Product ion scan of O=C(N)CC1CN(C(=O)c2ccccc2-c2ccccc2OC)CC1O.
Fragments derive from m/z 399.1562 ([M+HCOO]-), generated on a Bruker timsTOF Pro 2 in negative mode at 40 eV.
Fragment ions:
108.0448 (rel. 3)
112.0406 (rel. 6)
157.0999 (rel. 3)
194.0606 (rel. 98)
208.0753 (rel. 24)
218.0603 (rel. 100)
234.0547 (rel. 2)
236.0712 (rel. 31)
260.1092 (rel. 9)
CCS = 203.3
